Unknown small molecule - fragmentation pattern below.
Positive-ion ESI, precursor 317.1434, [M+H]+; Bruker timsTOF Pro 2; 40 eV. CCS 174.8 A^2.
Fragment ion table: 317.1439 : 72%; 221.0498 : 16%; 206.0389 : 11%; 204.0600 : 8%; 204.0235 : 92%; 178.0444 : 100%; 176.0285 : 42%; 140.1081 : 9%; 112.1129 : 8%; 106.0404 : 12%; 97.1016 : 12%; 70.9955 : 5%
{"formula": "C16H20N4OS", "groups": "amide; pyrrolidine; thiazole; pyrimidine", "name": "2-[5-(2-ethyl-5-methylpyrrolidine-1-carbonyl)-4-methyl-1,3-thiazol-2-yl]pyrimidine", "smiles": "CCC1CCC(C)N1C(=O)c1sc(-c2ncccn2)nc1C"}
